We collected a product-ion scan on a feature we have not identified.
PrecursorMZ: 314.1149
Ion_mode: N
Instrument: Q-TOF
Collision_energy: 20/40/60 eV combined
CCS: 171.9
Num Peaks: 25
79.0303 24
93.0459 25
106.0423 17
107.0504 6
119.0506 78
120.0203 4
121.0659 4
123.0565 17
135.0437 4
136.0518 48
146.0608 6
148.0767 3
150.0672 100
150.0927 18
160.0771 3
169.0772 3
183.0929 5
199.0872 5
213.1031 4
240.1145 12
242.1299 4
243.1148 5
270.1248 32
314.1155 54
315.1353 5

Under [M-H]-, neutral M equals 314.1149 + 1.0073 = 315.1222 Da.
Mass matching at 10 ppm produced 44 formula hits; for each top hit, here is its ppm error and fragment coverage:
C16H17N3O4 +0.9 ppm, 99%
C9H17N9O2S -1.3 ppm, 94%
C10H18N7O3P +4.1 ppm, 99%
C9H14FN9O3 +5.8 ppm, 98%
C14H16F3N3O2 +8.6 ppm, 95%
Fragment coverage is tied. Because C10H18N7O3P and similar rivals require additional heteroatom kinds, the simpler C16H17N3O4 is chosen (+0.9 ppm; RDBE 10).
Reading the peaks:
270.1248 C15H16N3O2-, loss of carbon dioxide (CO2)
240.1145 C14H14N3O-, loss of C2H2O3
150.0927 C9H12NO-, loss of C7H4N2O3
150.0672 C7H8N3O-, loss of C9H8O3
136.0518 C6H6N3O-, loss of C10H10O3
119.0506 C8H7O-, loss of C8H9N3O3
106.0423 C5H4N3-, loss of C11H12O4
93.0459 C5H5N2-, loss of C11H11NO4
79.0303 C4H3N2-, loss of C12H13NO4
The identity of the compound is COc1ccccc1CCN(C)C(=O)c1cnc(C(=O)O)cn1, formula C16H17N3O4.
